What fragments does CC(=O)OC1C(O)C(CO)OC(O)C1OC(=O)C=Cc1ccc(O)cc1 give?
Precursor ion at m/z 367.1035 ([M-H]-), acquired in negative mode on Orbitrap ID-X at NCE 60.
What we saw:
Mass | Rel. Int.
:-: | :-:
59.0135 | 0.15
71.0135 | 0.05
73.0292 | 0.04
85.0292 | 0.09
95.0135 | 0.02
113.0242 | 0.03
117.0344 | 0.64
119.0500 | 0.31
131.0500 | 0.03
133.0657 | 0.03
135.0450 | 0.02
145.0293 | 1.00
156.0578 | 0.03
157.0656 | 0.03
159.0449 | 0.04
201.0552 | 0.02
